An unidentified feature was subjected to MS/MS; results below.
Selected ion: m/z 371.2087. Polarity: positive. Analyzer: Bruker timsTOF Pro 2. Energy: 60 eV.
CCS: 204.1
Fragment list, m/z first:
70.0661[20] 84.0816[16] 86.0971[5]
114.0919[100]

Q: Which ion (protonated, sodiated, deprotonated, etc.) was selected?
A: [M+H]+
Q: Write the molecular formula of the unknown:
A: C20H26N4O3
Q: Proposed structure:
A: O=C(Nc1cnn(CCN2CCOCC2)c1)c1cccc(C2CCOC2)c1
